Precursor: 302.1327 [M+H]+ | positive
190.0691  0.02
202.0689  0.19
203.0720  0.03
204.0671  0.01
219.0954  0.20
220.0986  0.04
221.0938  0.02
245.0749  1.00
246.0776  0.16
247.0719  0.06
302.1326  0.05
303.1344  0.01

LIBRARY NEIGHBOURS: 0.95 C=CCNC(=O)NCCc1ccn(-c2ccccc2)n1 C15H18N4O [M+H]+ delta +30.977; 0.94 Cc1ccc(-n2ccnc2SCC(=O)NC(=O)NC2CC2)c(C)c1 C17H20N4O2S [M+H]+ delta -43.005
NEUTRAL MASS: 301.1249
FORMULA: C16H19N3OS
FRAGMENTS: 245.0749 C13H13N2OS+, 219.0954 C12H15N2S+, 202.0689 C12H12NS+
SMILES: Cc1sc(CCNC(=O)NC2CC2)nc1-c1ccccc1
INSTRUMENT: Bruker timsTOF Pro 2
COLLISION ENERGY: 20 eV
CCS: 173.0
